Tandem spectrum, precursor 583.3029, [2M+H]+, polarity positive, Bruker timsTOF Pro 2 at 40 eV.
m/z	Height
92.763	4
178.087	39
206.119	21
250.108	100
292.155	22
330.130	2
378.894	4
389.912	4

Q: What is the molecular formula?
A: C16H21NO4
Q: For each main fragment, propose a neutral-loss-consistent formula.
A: 292.155 C16H22NO4+, 250.108 C13H16NO4+, 206.119 C12H16NO2+, 178.087 C10H12NO2+
Q: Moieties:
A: carboxylic acid; amide; benzene ring
Q: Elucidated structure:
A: CC(C)Oc1ccc(C(=O)O)cc1NC(=O)C(C)C1CC1
